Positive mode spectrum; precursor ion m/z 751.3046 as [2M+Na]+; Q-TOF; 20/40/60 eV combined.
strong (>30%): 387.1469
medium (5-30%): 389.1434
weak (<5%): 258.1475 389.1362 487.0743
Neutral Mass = 364.1569
Formula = C17H24N4O3S
